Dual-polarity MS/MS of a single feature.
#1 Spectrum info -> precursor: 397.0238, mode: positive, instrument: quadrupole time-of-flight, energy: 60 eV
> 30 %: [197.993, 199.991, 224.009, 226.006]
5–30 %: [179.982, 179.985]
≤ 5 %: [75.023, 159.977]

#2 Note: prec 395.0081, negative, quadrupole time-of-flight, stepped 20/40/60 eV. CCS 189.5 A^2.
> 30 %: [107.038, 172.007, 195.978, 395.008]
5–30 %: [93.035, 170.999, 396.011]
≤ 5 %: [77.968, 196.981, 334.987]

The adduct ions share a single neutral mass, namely 396.0165 from 397.0238 as [M+H]+, 396.0154 from 395.0081 as [M-H]-.
What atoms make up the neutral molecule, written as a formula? C14H12ClF3N2O4S. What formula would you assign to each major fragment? from the [M-H]- precursor, 195.978 C6H2ClF3NO-; 172.007 C6H6NO3S-; 93.035 C6H5O-. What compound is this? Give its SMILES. O(CCn1cc(C(F)(F)F)cc(Cl)c1=O)c1ccc(S(N)(=O)=O)cc1.
